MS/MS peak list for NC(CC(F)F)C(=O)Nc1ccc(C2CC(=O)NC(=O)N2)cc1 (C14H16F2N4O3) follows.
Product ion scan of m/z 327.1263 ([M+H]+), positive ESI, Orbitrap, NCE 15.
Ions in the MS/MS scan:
327.1262:20[C14H17F2N4O3+] 267.0940:6[C13H13F2N2O2+] 206.0924:37[C10H12N3O2+] 146.0598:10[C9H8NO+] 94.0460:100[C3H6F2N+] 74.0398:26[C3H5FN+]
